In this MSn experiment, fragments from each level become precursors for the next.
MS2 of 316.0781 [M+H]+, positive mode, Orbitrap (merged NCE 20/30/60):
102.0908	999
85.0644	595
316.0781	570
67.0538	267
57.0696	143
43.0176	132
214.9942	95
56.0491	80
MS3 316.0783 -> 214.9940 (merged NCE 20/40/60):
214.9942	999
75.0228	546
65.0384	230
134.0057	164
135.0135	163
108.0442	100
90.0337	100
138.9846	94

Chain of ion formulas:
C12H18N3O3S2+ -(C5H11NO)-> C7H7N2O2S2+
Formula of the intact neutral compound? C12H17N3O3S2. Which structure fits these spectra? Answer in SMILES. NS(=O)(=O)c1ccc(NC(=S)NCC2CCCO2)cc1.
